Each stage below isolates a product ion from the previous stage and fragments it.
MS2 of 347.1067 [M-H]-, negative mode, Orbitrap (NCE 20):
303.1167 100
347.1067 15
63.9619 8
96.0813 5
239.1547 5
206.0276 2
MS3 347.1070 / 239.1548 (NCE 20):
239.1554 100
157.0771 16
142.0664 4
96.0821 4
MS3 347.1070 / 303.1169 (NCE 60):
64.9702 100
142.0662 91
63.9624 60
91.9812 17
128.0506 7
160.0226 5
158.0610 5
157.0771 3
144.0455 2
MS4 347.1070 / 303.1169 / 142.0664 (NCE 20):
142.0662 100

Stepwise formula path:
C17H19N2O4S-, minus CO2 gives C16H19N2O2S-, minus C6H11NO2S gives C10H8N-
Which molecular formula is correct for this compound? C17H20N2O4S. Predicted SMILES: N1(S(=O)(=O)c2c(C)ccc3cccnc23)CCC(C(=O)O)C1CC.
